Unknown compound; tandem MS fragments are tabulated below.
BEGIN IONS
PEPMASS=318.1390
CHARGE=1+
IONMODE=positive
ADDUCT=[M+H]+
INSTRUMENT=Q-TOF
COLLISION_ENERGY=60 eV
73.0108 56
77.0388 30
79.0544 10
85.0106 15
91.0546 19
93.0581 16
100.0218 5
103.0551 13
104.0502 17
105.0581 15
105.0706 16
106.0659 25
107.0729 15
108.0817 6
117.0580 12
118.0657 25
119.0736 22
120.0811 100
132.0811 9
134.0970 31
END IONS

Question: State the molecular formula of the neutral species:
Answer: C15H19N5OS
Question: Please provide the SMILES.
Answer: CC(SCc1nnnn1C1CC1)C(=O)N(C)c1ccccc1
Question: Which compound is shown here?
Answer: 2-{[(1-cyclopropyl-1H-1,2,3,4-tetrazol-5-yl)methyl]sulfanyl}-N-methyl-N-phenylpropanamide
